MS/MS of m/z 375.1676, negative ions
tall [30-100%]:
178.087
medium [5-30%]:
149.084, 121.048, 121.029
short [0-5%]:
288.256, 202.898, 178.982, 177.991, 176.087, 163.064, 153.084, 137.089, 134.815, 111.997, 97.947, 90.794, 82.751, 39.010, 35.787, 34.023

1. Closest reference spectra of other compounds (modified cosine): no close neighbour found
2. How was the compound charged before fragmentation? [M+HCOO]-
3. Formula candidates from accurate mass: C17H22N4O3 (+0.6 ppm), C13H27FO8 (+1.2 ppm), C12H25F3N4OS (-2.2 ppm), C15H27N2O4P (-4.4 ppm), C12H28FN2O5P (-7.8 ppm); 40 CHNOPSFCl formulas within 10 ppm
4. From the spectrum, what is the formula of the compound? C17H22N4O3
5. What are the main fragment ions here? 178.087 C10H12NO2-, 163.064 C7H7N4O-, 149.084 C7H9N4-, 121.029 C7H5O2-
6. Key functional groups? methoxy, urea, benzene ring, pyrazole
7. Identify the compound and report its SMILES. COc1ccc2c(c1)OCC(NC(=O)NC(C)c1cnn(C)c1)C2
8. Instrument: Bruker timsTOF Pro 2
9. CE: 40 eV
10. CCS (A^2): 198.6
